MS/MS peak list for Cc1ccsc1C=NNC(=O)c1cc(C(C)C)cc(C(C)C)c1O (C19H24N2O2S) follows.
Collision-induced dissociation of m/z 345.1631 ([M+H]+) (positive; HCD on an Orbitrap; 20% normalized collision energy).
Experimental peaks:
80.049 (25), 124.021 (134, C6H6NS+), 141.048 (177, C6H9N2S+), 167.027 (231, C7H7N2OS+), 204.138 (21, C13H18NO+), 205.122 (418, C13H17O2+), 303.116 (30, C16H19N2O2S+), 327.152 (29, C19H23N2OS+), 345.163 (999, C19H25N2O2S+)
